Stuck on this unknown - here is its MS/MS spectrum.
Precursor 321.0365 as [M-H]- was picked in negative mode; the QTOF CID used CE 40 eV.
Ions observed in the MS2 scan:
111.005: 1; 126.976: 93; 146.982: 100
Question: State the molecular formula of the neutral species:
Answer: C14H9ClF2N4O
Question: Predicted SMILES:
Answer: Cn1[nH]cc2c(=NC(=O)c3cc(F)c(Cl)cc3F)ccnc1-2
